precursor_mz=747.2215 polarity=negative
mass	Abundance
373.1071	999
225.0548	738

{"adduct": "[2M-H]-", "formula": "C18H19ClN4O3", "smiles": "O=C(NCC(C(=O)O)c1ccccc1)c1nc(N2CCCC2)ncc1Cl", "name": "3-{[5-chloro-2-(pyrrolidin-1-yl)pyrimidin-4-yl]formamido}-2-phenylpropanoic acid", "instrument": "Bruker timsTOF Pro 2", "collision_energy": "20/40/60 eV combined", "ccs": "256.9"}
